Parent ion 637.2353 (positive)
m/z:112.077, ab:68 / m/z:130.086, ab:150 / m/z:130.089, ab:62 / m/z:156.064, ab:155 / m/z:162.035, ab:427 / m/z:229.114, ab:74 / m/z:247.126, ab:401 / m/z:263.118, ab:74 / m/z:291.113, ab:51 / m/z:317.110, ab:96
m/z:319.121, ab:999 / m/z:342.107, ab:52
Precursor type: [2M+H]+. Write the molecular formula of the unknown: C15H15FN4O3. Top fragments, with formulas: 319.121 C15H16FN4O3+; 130.086 C6H12NO2+; 112.077 C6H10NO+. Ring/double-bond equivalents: 10. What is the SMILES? c1(F)ccc(-n2cc(C(=O)N3CCC(C)(C(=O)O)C3)nn2)cc1. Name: 1-[1-(4-fluorophenyl)-1H-1,2,3-triazole-4-carbonyl]-3-methylpyrrolidine-3-carboxylic acid. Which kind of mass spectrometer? Bruker timsTOF Pro 2. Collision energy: 40 eV. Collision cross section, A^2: 243.1.
